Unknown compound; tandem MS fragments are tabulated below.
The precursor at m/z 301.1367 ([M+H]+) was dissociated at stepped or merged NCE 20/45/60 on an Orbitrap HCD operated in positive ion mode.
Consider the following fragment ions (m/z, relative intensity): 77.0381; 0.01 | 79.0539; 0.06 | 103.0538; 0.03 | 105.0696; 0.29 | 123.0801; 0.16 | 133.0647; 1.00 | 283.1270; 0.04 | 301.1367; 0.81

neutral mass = 300.1296
neutral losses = H2O (water) to 283.1270
formula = C17H20N2OS
rdbe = 9
groups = amide; benzene ring; thiazole
smiles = Cc1cc(C)cc(C(=O)Nc2nc3c(s2)CC(C)CC3)c1
